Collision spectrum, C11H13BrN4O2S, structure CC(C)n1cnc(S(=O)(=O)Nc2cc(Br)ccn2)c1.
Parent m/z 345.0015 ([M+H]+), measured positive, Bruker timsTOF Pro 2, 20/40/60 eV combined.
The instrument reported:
+++ [> 30 %]: 345.002 [C11H14BrN4O2S+] 173.038 [C6H9N2O2S+] 130.991 [C3H3N2O2S+]
++ [5–30 %]: 172.971 [C5H6BrN2+] 109.076 [C6H9N2+] 191.049 281.040
+ [≤ 5 %]: 87.002 [C2H3N2S+] 70.066 67.030 [C3H3N2+] 171.963 [C5H5BrN2+] 149.001
